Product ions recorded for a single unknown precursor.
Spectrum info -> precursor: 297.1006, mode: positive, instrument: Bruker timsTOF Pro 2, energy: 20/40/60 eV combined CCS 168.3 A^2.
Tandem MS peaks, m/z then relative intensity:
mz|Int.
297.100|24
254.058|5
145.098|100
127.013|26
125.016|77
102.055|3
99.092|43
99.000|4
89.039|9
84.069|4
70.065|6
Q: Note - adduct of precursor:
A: [M+H]+
Q: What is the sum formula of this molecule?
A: C14H17ClN2O3
Q: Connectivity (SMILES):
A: O=C(O)CN1CCN(C(=O)Cc2ccccc2Cl)CC1
Q: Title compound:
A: 2-{4-[2-(2-chlorophenyl)acetyl]piperazin-1-yl}acetic acid
